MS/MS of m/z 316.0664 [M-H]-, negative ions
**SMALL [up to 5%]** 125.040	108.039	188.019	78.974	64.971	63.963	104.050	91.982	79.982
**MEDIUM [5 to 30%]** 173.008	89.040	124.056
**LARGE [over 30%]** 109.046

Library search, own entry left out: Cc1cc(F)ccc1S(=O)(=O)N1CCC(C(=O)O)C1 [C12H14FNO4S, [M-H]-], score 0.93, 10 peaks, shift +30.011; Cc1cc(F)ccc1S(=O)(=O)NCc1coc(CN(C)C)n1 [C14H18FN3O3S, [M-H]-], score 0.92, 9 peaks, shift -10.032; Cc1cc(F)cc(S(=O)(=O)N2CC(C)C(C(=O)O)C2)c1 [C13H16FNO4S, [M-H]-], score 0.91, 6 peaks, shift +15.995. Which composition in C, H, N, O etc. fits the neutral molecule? C13H16FNO5S. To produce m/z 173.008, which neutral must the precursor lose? C6H9NO3. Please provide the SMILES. Cc1ccc(S(=O)(=O)N2CCOCC2CC(=O)O)cc1F. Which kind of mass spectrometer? Bruker timsTOF Pro 2. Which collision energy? 60 eV. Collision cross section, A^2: 168.5.
